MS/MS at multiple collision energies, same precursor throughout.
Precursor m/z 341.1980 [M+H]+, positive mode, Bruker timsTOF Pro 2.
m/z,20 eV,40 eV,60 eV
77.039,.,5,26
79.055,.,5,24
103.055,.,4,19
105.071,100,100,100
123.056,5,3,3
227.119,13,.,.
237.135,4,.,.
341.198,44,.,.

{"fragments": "227.119 C14H15N2O+; 105.071 C8H9+; 103.055 C8H7+; 79.055 C6H7+; 77.039 C6H5+", "formula": "C19H24N4O2", "smiles": "Cc1ccc(Cn2nc(C)c(C(=O)N3CCNC(=O)CC3)c2C)cc1"}
